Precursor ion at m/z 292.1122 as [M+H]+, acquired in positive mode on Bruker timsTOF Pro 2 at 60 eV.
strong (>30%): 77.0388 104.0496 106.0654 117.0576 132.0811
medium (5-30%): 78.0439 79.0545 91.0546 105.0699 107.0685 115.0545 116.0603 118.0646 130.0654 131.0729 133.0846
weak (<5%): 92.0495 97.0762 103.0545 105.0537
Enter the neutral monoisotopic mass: 291.1041. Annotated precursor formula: C14H18N3O2S+. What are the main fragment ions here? 132.0811 C9H10N+; 115.0545 C9H7+; 106.0654 C7H8N+; 104.0496 C7H6N+; 77.0388 C6H5+. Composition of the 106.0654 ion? C7H8N+. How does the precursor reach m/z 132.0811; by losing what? C5H8N2O2S. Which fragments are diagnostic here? 77.0388 = phenyl. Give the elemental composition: C14H17N3O2S. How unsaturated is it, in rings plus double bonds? 8. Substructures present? aniline nitrogen, sulfonamide, benzene ring, imidazole. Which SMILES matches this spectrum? C=CCN(c1ccccc1)S(=O)(=O)c1cn(C)c(C)n1. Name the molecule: 1,2-dimethyl-N-phenyl-N-(prop-2-en-1-yl)-1H-imidazole-4-sulfonamide.
